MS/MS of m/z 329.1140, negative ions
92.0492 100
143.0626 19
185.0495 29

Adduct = [M-H]-
Formula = C18H14N6O
Fragments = 143.0626 C9H7N2-, 92.0492 C6H6N-
Smiles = O=C(Nc1cccc(-c2nnc[nH]2)c1)c1ccn(-c2ccccc2)n1
Name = 1-phenyl-N-[3-(4H-1,2,4-triazol-3-yl)phenyl]-1H-pyrazole-3-carboxamide
Instrument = Bruker timsTOF Pro 2
Collision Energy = 60 eV
Ccs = 203.5
